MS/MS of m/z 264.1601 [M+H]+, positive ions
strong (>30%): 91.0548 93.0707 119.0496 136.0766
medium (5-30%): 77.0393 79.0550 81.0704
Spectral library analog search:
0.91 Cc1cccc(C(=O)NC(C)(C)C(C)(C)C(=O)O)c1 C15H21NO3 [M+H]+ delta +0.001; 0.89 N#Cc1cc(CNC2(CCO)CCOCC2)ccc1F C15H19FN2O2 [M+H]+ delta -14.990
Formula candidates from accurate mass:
C15H21NO3 (+2.6 ppm), C10H22ClN5O (+5.8 ppm), C13H18FN5 (-6.8 ppm); 8 CHNOPSFCl formulas within 10 ppm
Formula:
C15H21NO3
Which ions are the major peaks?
136.0766 C8H10NO+; 119.0496 C8H7O+; 93.0707 C7H9+; 91.0548 C7H7+; 81.0704 C6H9+; 79.0550 C6H7+; 77.0393 C6H5+
What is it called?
N-[4-(2-hydroxyethyl)oxan-4-yl]-4-methylbenzamide
Structure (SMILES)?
Cc1ccc(C(=O)NC2(CCO)CCOCC2)cc1
Instrument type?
Bruker timsTOF Pro 2
CE:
40 eV
CCS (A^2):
158.6
